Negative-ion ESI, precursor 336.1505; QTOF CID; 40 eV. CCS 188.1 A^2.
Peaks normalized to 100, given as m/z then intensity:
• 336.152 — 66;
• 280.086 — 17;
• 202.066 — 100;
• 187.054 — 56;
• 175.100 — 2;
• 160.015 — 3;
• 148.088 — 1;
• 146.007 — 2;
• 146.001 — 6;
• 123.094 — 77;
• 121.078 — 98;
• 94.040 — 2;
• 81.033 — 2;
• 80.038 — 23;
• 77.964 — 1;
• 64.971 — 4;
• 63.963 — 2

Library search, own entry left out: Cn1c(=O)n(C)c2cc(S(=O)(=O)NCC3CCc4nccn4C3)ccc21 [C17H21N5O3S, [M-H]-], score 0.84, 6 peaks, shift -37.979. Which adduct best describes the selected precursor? [M-H]-. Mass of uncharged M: 337.1572. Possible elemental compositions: C16H29Cl2NO2 (+0.7 ppm), C15H23N5O2S (+1.6 ppm), C12H24FN5O3S (-1.8 ppm), C14H25ClFN3O3 (+2.8 ppm), C10H24ClN9S (+4.1 ppm); 38 CHNOPSFCl formulas within 10 ppm. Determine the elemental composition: C15H23N5O2S. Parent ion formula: C15H22N5O2S-. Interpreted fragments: 202.066 C7H12N3O2S-, 123.094 C7H11N2-, 121.078 C7H9N2-. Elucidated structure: CC(C)Cn1cnc(S(=O)(=O)NCC2CCc3nccn3C2)c1.
